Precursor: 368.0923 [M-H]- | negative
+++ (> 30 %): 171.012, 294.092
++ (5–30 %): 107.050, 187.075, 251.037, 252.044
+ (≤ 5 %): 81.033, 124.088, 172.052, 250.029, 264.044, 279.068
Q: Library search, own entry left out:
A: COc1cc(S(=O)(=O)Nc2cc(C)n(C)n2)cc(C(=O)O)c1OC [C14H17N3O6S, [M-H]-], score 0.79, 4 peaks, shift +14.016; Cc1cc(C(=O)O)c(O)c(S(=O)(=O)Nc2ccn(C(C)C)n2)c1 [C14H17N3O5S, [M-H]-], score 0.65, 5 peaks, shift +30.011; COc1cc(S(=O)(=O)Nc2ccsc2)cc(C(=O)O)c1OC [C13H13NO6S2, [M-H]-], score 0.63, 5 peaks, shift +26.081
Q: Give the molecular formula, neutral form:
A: C15H19N3O6S
Q: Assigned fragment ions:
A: 294.092 C13H16N3O3S-; 264.044 C11H10N3O3S-; 252.044 C10H10N3O3S-; 171.012 C7H7O3S-; 124.088 C6H10N3-; 107.050 C7H7O-
Q: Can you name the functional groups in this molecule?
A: carboxylic acid; methoxy; sulfonamide; benzene ring; pyrazole
Q: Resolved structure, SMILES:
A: CC(C)n1ccc(NS(=O)(=O)c2cc(OC)c(OC)c(C(=O)O)c2)n1
Q: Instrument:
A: Bruker timsTOF Pro 2
Q: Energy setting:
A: stepped 20/40/60 eV
Q: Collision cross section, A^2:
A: 189.6
